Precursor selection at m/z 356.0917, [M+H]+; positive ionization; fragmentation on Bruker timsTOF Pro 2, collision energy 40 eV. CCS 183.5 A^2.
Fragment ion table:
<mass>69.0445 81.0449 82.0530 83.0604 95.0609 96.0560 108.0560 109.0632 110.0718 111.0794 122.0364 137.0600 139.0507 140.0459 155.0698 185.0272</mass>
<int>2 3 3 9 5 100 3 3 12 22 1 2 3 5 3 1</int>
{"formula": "C14H17N3O6S", "smiles": "COc1cc(OC)cc(S(=O)(=O)NC(C(=O)O)c2ccnn2C)c1"}
